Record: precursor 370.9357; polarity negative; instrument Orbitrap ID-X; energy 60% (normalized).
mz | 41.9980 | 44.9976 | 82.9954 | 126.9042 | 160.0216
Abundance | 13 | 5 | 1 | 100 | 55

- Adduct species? [M-H]-
- So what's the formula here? C12H9IN2O2S
- Which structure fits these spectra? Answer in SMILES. O=C(NNC(=O)c1ccccc1I)c1cccs1
